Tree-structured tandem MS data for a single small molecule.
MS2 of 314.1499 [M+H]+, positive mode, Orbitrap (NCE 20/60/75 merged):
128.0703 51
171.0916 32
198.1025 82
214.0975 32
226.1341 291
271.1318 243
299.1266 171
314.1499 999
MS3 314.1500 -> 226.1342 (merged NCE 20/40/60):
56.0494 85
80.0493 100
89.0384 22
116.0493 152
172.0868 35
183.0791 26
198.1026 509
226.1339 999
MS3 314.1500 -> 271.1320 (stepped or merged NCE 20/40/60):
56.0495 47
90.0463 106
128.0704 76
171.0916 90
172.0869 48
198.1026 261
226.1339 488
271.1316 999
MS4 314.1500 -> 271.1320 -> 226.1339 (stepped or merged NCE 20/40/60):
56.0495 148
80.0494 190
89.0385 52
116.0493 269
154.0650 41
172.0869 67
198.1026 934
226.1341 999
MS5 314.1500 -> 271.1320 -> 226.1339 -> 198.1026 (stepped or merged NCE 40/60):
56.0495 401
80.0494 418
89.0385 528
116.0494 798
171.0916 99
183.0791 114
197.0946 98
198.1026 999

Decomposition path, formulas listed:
C17H20N3O3+ -(C3H4O3)-> C14H16N3+
Q: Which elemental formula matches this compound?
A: C17H19N3O3
Q: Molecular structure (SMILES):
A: C1CC(C(=O)O)CN(c2cc(-c3ccc(OC)cc3)ncn2)C1
